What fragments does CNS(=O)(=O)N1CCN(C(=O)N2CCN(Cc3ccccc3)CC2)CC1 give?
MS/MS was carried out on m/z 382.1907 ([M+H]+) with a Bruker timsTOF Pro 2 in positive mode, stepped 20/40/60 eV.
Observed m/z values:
TALL, over 30% | 91.0550 [C7H7+], 203.1184 [C12H15N2O+], 382.1919 [C17H28N5O3S+]
MEDIUM, 5 to 30% | 85.0766 [C4H9N2+], 149.0385, 289.2032 [C16H25N4O+]
SHORT, up to 5% | 83.0611 [C4H7N2+], 113.0715 [C5H9N2O+]
Ion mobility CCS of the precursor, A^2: 184.2
